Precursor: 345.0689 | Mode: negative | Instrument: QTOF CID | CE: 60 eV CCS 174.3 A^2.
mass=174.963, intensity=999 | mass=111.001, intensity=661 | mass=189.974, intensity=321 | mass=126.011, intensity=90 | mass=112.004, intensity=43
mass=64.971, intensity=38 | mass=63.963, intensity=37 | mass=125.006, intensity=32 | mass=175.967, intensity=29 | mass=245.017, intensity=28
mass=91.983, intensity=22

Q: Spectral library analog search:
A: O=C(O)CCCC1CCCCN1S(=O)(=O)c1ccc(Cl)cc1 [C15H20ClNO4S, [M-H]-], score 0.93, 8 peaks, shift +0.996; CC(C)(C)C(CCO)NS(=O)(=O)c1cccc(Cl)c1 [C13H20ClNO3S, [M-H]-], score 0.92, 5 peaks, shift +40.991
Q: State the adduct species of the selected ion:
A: [M-H]-
Q: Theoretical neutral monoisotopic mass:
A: 346.0754
Q: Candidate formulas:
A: C22H15ClO2 (+0.3 ppm), C9H14ClF3N6O3 (-1.8 ppm), C14H19ClN2O4S (+2.2 ppm), C14H12FN6O2P (+5.3 ppm); 117 CHNOPSFCl formulas within 10 ppm
Q: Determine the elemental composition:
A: C14H19ClN2O4S
Q: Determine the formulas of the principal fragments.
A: 189.974 C6H5ClNO2S-; 174.963 C6H4ClO2S-; 125.006 C6H5OS-; 111.001 C6H4Cl-; 64.971 HO2S-; 63.963 O2S-
Q: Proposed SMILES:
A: CN(C)C1CC(C(=O)O)CN(S(=O)(=O)c2cccc(Cl)c2)C1
Q: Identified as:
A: 1-(3-chlorobenzenesulfonyl)-5-(dimethylamino)piperidine-3-carboxylic acid
